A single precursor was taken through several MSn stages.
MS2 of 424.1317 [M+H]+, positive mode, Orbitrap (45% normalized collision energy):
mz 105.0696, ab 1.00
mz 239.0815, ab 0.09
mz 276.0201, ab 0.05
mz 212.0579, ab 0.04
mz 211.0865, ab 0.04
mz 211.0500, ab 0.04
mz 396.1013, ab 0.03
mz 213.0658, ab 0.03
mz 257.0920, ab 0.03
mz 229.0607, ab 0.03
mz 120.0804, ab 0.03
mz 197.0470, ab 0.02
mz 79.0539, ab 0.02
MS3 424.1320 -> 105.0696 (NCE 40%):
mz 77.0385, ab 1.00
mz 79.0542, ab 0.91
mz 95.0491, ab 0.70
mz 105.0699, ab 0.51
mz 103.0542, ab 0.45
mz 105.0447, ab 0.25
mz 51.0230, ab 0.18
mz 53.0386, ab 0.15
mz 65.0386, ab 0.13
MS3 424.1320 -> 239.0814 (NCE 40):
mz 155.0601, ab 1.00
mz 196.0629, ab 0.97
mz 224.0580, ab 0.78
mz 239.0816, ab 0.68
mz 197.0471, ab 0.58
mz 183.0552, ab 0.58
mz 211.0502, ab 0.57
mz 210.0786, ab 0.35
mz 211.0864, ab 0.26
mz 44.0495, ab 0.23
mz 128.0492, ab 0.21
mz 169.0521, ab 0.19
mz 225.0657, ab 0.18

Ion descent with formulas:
C22H22N3O4S+ -(C14H13N3O4S)-> C8H9+
C22H22N3O4S+ -(C8H11NO2S)-> C14H11N2O2+
1. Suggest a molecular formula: C22H21N3O4S
2. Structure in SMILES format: CCN1C(=O)c2cc(S(=O)(=O)NCc3cccc(C)c3)ccc2Oc2cccnc21
3. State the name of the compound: 11-ethyl-N-(3-methylbenzyl)-10-oxo-10,11-dihydropyrido[3,2-b][1,4]benzoxazepine-8-sulfonamide
